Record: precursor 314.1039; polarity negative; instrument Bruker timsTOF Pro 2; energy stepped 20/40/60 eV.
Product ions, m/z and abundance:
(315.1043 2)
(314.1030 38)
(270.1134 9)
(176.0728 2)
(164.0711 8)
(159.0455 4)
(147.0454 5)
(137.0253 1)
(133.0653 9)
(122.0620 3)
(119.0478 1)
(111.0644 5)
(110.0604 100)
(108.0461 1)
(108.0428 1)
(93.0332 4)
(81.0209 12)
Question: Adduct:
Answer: [M-H]-
Question: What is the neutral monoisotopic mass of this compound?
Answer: 315.1107
Question: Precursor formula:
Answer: C17H16NO5-
Question: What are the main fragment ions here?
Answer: 270.1134 C16H16NO3-, 164.0711 C9H10NO2-, 147.0454 C9H7O2-, 133.0653 C9H9O-, 110.0604 C6H8NO-
Question: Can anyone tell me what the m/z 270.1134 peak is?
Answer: C16H16NO3-
Question: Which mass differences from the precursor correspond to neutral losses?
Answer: CO2 (carbon dioxide) to 270.1134
Question: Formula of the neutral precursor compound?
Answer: C17H17NO5
Question: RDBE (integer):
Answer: 10
Question: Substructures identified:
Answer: carboxylic acid; amide; benzene ring; furan
Question: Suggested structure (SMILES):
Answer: Cc1oc(CNC(=O)C2COc3ccccc3C2)cc1C(=O)O
